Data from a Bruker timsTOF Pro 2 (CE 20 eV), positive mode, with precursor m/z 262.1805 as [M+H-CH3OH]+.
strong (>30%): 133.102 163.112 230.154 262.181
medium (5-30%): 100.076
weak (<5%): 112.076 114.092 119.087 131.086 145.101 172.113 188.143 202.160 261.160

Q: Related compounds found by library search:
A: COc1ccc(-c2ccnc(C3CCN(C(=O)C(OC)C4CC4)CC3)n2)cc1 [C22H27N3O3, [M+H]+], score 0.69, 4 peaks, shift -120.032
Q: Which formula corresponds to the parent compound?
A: C17H27NO3
Q: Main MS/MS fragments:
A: 230.154 C15H20NO+, 188.143 C13H18N+, 172.113 C12H14N+, 163.112 C11H15O+, 145.101 C11H13+, 133.102 C10H13+, 131.086 C10H11+, 100.076 C5H10NO+
Q: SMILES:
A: c1(C)ccc(C)cc1C1CN(CC(OC)OC)C(C)CO1
Q: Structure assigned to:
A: 4-(2,2-dimethoxyethyl)-2-(2,5-dimethylphenyl)-5-methylmorpholine
